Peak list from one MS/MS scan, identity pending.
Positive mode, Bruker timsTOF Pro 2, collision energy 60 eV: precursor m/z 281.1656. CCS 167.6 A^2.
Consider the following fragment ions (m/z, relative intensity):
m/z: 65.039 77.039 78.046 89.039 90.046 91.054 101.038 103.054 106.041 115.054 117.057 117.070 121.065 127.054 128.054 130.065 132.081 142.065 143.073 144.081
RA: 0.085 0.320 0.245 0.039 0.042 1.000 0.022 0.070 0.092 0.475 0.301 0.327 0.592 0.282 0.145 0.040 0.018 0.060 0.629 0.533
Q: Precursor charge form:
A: [M+H]+
Q: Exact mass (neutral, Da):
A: 280.1576
Q: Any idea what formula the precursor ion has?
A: C18H21N2O+
Q: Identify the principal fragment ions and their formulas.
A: 144.081 C10H10N+, 143.073 C10H9N+, 121.065 C8H9O+, 115.054 C9H7+, 91.054 C7H7+
Q: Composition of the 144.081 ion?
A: C10H10N+
Q: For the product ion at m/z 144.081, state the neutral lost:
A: C8H11NO
Q: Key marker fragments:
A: 91.054 = benzyl/tropylium, 77.039 = phenyl
Q: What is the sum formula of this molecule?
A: C18H20N2O
Q: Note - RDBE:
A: 10
Q: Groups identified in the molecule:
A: methoxy; secondary amine; benzene ring; indole
Q: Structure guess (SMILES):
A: COc1cccc(CNCCc2c[nH]c3ccccc23)c1
